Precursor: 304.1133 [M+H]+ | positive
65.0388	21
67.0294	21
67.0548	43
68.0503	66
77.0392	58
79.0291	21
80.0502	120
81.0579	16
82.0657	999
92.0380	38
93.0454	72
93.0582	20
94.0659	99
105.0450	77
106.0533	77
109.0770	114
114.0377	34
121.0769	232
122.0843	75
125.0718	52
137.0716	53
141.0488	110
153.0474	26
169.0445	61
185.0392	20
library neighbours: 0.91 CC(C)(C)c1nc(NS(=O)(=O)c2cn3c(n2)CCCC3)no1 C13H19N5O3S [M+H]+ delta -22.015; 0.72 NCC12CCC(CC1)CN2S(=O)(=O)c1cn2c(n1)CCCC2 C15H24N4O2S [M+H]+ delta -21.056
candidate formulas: C12H18FN3O3S (+2.4 ppm), C23H13N (+4.0 ppm), C15H14F5N (+4.6 ppm), C9H16F3N3O5 (+6.0 ppm); 44 CHNOPSFCl formulas within 10 ppm
formula: C12H18FN3O3S
smiles: O=S(=O)(c1cn2c(n1)CCCC2)N1CCC(F)(CO)C1
name: (3-fluoro-1-{5H,6H,7H,8H-imidazo[1,2-a]pyridine-2-sulfonyl}pyrrolidin-3-yl)methanol
instrument: Bruker timsTOF Pro 2
collision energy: 60 eV
ccs: 166.9
